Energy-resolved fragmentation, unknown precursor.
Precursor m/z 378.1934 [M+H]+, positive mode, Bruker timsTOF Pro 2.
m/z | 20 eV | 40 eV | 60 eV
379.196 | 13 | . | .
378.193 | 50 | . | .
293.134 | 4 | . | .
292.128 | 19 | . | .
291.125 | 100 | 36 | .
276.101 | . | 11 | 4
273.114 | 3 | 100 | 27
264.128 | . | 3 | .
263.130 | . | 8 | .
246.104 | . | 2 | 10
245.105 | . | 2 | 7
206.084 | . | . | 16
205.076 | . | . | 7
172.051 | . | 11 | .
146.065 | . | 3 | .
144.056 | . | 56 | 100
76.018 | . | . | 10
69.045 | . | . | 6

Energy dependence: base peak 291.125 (C17H15N4O+) at low CE -> 144.056 (C8H6N3+) at high CE.
Top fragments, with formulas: 291.125 C17H15N4O+; 273.114 C17H13N4+; 206.084 C14H10N2+; 172.051 C9H6N3O+; 144.056 C8H6N3+; 76.018 C5H2N+
What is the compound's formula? C21H23N5O2
So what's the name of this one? N-{2-methyl-5-[(morpholin-4-yl)methyl]phenyl}-4-(1H-pyrazol-1-yl)pyridine-2-carboxamide
In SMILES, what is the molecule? O1CCN(Cc2ccc(C)c(NC(=O)c3cc(-n4cccn4)ccn3)c2)CC1
